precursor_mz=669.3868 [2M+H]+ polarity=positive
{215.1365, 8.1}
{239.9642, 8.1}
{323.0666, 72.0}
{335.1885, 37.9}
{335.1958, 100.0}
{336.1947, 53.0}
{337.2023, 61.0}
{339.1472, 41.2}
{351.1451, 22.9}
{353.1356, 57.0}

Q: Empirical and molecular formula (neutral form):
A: C18H26N2O4
Q: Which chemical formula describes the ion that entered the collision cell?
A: C36H53N4O8+
Q: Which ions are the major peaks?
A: 335.1958 C18H27N2O4+
Q: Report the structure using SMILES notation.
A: N1(C(=O)C(C)(C)OC)CCCN(C(=O)c2ccc(OC)cc2)CC1
Q: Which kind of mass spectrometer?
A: Bruker timsTOF Pro 2
Q: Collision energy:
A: 20 eV
Q: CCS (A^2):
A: 244.3
